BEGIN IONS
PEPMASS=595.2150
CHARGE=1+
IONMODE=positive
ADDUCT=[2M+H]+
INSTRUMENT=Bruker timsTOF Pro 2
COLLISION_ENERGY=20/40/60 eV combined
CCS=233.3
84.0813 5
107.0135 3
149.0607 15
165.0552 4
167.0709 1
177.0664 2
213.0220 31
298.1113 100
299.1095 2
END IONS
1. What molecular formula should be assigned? C14H19NO4S
2. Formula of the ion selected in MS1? C28H39N2O8S2+
3. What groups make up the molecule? sulfonamide; benzene ring; piperidine
4. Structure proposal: O=S(=O)(c1ccc2c(c1)OCCCO2)N1CCCCC1
